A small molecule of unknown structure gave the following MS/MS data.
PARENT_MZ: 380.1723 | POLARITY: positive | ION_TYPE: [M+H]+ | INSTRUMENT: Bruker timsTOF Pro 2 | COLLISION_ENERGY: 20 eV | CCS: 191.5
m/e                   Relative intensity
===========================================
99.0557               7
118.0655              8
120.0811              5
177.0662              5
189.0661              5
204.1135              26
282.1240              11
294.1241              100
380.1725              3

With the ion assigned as [M+H]+, the free molecule has mass 380.1723 - 1.0073 = 379.1650.
Exam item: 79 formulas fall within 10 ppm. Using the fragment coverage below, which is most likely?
C15H24F3N5OS -0.9 ppm, 100%
C20H21N5O3 +1.5 ppm, 100%
C15H22ClN9O +3.8 ppm, 100%
C14H22N9O2P +4.3 ppm, 100%
Fragment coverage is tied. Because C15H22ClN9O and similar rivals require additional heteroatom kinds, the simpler C20H21N5O3 is chosen (+1.5 ppm; RDBE 13).
Given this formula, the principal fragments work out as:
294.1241 C17H16N3O2+, loss of C3H6N2O
282.1240 C16H16N3O2+, loss of C4H6N2O
204.1135 C11H14N3O+, loss of C9H8N2O2
189.0661 C10H9N2O2+, loss of C10H13N3O
177.0662 C9H9N2O2+, loss of C11H13N3O
118.0655 C8H8N+, loss of C12H14N4O3
99.0557 C4H7N2O+, loss of C16H15N3O2
Everything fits COc1ccccc1-c1nnc(CNc2ccccc2CN2CCNC2=O)o1, a C20H21N5O3 molecule.
Isomers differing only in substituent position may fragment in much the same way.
